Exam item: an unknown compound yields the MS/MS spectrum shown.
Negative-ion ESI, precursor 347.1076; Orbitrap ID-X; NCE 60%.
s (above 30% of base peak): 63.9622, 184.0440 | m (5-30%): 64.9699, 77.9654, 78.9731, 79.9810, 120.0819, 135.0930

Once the [M-H]- adduct is accounted for, M = 347.1076 + 1.0073 = 348.1149 Da.
Candidates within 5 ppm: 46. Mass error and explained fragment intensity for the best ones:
C10H20N8O2S2 -0.5 ppm, 100%
C17H20N2O4S +1.4 ppm, 100%
C14H21FN2O5S -1.9 ppm, 100%
The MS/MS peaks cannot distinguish C17H20N2O4S from C10H20N8O2S2. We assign C17H20N2O4S (+1.4 ppm error, RDBE 9).
Consistent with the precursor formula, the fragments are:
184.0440 C8H10NO2S-, loss of C9H9NO2
135.0930 C8H11N2-, loss of C9H8O4S
120.0819 C8H10N-, loss of C9H9NO4S
79.9810 H2NO2S-, loss of C17H17NO2
78.9731 HNO2S-, loss of C17H18NO2
77.9654 NO2S-, loss of C17H19NO2
64.9699 HO2S-, loss of C17H18N2O2
63.9622 O2S-, loss of C17H19N2O2
Explained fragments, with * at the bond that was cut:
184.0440 *NS(=O)(=O)c1cc(*)cc(C)c1C
135.0930 *NCc1ncccc1CC
120.0819 *Cc1ncccc1CC
79.9810 *NS(*)(=O)=O
Identified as CCc1cccnc1CNS(=O)(=O)c1cc(C(=O)O)cc(C)c1C (molecular formula C17H20N2O4S).
